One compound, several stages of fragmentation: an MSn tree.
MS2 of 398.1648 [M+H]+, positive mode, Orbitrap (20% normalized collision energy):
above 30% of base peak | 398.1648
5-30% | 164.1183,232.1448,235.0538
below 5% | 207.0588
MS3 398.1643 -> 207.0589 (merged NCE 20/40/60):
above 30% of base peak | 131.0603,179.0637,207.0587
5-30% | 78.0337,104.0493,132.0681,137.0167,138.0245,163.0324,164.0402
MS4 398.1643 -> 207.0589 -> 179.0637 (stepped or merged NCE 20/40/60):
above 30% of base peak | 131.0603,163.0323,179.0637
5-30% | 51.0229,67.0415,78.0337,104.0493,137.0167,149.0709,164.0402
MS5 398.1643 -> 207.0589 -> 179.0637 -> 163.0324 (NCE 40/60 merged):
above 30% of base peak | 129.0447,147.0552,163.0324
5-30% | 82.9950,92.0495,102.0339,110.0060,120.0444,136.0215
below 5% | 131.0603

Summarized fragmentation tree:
C20H24N5O2S+ -(C10H13N3O)-> C10H11N2OS+ -(CO)-> C9H11N2S+ -(CH4)-> C8H7N2S+
formula	C20H23N5O2S
smiles	O=C(CCCN1C(=O)CSc2ncccc21)N1CCN(c2ccccn2)CC1
name	1-{4-OXO-4-[4-(PYRIDIN-2-YL)PIPERAZIN-1-YL]BUTYL}-1H,2H,3H-PYRIDO[2,3-B][1,4]THIAZIN-2-ONE
